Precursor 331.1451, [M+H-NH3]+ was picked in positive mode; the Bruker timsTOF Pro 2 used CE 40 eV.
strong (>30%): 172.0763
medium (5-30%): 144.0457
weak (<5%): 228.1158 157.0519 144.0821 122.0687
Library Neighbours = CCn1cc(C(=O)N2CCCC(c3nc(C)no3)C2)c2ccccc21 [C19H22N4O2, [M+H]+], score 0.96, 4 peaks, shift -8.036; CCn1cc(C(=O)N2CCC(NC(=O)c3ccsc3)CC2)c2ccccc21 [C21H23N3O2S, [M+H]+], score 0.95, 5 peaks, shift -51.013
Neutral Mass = 347.1634
Formula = C21H21N3O2
Precursor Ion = C21H19N2O2+
Fragments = 172.0763 C11H10NO+, 144.0457 C9H6NO+
Rdbe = 13
Groups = amide; benzene ring; indole
Smiles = CCn1cc(C(=O)N2Cc3ccccc3CC2C(N)=O)c2ccccc21
